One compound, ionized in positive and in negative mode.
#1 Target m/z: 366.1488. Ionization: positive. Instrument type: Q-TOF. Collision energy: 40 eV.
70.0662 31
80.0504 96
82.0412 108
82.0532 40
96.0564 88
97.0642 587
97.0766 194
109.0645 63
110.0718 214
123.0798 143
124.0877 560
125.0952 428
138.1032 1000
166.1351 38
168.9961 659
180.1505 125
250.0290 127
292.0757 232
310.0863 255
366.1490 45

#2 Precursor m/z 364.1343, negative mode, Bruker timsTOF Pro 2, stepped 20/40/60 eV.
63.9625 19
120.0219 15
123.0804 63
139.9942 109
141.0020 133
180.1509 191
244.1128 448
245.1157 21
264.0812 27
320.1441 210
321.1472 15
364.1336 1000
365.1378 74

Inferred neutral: 365.1415 from 366.1488 as [M+H]+; 365.1416 from 364.1343 as [M-H]-
Best-fit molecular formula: C17H23N3O4S. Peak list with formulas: from the [M-H]- precursor, 320.1441 C16H22N3O2S-; 244.1128 C10H18N3O2S-; 180.1509 C10H18N3-; 141.0020 C6H5O2S-. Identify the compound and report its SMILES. CC(C)Cn1ncc(NS(=O)(=O)c2cccc(C(=O)O)c2)c1C(C)C.
